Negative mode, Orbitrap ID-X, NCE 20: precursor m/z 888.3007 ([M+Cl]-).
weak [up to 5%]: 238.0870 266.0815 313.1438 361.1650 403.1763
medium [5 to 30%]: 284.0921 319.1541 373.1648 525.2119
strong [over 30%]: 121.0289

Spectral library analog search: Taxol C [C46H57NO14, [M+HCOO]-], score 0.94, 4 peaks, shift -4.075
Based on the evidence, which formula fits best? C47H51NO14
Parent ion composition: C47H51ClNO14-
Identify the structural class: Diterpenoids
What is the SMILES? CC(=O)OC1C(=O)C2(C)C(O)CC3OCC3(OC(C)=O)C2C(OC(=O)c2ccccc2)C2(O)CC(OC(=O)C(O)C(NC(=O)c3ccccc3)c3ccccc3)C(C)=C1C2(C)C
source_family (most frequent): Taxaceae
